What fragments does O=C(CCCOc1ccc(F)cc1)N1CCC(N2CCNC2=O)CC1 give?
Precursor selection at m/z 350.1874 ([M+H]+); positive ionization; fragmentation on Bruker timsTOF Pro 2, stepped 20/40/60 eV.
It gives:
350.1882 / 100 = C18H25FN3O3+
238.1558 / 91
170.1298 / 68 = C8H16N3O+
125.0716 / 48
84.0811 / 39 = C5H10N+
153.1031 / 34
98.0605 / 9 = C5H8NO+
69.0339 / 7 = C4H5O+
139.0871 / 7 = C7H11N2O+
125.0403 / 6 = C7H6FO+
87.0553 / 6 = C3H7N2O+
181.0667 / 5 = C10H10FO2+
152.1078 / 4
82.0655 / 4 = C5H8N+
80.0497 / 3 = C5H6N+
95.0293 / 2 = C6H4F+
99.0549 / 2 = C4H7N2O+
Ion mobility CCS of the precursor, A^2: 182.0
